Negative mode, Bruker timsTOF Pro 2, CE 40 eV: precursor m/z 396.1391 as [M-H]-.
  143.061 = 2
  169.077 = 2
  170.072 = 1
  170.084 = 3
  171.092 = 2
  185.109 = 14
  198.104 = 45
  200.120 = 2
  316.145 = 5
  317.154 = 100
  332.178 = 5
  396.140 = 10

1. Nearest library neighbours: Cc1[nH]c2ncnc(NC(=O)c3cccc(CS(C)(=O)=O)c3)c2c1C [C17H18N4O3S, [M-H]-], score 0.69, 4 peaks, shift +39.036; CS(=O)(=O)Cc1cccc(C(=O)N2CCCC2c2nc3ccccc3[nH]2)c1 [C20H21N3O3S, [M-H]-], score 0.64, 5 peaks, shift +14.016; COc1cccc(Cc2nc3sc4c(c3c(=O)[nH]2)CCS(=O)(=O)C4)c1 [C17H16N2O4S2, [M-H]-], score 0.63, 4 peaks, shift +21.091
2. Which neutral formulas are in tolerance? C15H28ClF4NO2S (-0.4 ppm), C21H23N3O3S (+0.9 ppm), C16H30Cl2N3O2P (+2.8 ppm); 121 CHNOPSFCl formulas within 10 ppm
3. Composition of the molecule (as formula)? C21H23N3O3S
4. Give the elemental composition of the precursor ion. C21H22N3O3S-
5. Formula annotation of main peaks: 317.154 C20H19N3O-; 198.104 C12H12N3-; 185.109 C12H13N2-
6. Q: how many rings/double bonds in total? 12
7. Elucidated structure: c1ccc2nc(C3CCCN(C(=O)c4cccc(CS(C)(=O)=O)c4)C3)[nH]c2c1
